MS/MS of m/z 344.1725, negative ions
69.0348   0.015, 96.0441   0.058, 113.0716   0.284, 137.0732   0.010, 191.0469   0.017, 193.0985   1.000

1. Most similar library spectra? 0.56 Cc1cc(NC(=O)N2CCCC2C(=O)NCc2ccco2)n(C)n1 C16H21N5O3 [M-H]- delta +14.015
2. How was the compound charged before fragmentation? [M-H]-
3. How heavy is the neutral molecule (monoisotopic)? 345.1801
4. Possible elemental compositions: C13H28FNO8 (-0.3 ppm), C17H23N5O3 (-0.9 ppm), C14H30ClF2N3S (-5.6 ppm), C17H28FNO3S (+6.9 ppm), C17H23F4N3 (-8.8 ppm); 37 CHNOPSFCl formulas within 10 ppm
5. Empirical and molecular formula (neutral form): C17H23N5O3
6. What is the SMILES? CCc1cc(NC(=O)N2CCCC2C(=O)NCc2ccco2)n(C)n1
7. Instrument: Bruker timsTOF Pro 2
8. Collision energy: 40 eV
9. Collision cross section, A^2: 194.0
